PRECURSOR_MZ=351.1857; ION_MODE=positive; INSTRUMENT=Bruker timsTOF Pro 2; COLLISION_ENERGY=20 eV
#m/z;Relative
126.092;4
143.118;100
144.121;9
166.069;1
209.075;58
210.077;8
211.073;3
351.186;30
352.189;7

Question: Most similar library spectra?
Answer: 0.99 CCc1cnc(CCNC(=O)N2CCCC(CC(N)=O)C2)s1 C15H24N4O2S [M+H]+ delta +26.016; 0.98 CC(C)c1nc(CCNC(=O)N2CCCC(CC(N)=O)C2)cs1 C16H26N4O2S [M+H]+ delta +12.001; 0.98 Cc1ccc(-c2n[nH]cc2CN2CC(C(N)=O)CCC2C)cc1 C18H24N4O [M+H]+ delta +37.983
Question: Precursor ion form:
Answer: [M+H]+
Question: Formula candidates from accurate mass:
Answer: C17H26N4O2S (+2.2 ppm), C24H27Cl (-4.9 ppm), C20H28FO2P (-7.6 ppm); 45 CHNOPSFCl formulas within 10 ppm
Question: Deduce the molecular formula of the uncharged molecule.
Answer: C17H26N4O2S
Question: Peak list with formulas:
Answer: 209.075 C10H13N2OS+, 143.118 C7H15N2O+, 126.092 C7H12NO+
Question: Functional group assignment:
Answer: amide, urea, piperidine, thiazole
Question: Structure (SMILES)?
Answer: NC(=O)CC1CCCN(C(=O)NCCc2nc3c(s2)CCCC3)C1
